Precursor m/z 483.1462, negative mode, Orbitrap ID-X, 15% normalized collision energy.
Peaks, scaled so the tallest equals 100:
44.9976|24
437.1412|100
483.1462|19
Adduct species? [M+HCOO]-. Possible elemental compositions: C25H23FO6 (+0.3 ppm), C18H26ClF3N4OS (+2.7 ppm), C20H27ClN4O3S (-2.8 ppm), C10H22ClF3N10O4 (+3.2 ppm), C15H23N10O2PS (+3.7 ppm); 126 CHNOPSFCl formulas within 5 ppm. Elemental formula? C20H27ClN4O3S. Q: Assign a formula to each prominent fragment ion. 437.1412 C20H26ClN4O3S-. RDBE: 9. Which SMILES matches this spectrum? CC1=C(c2ccc(Cl)cc2)S(=O)(=O)N=C1N1CCC(NC(=O)NC(C)(C)C)CC1. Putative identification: 1-{1-[5-(4-CHLOROPHENYL)-4-METHYL-1,1-DIOXIDO-3-ISOTHIAZOLYL]-4-PIPERIDINYL}-3-(2-METHYL-2-PROPANYL)UREA.
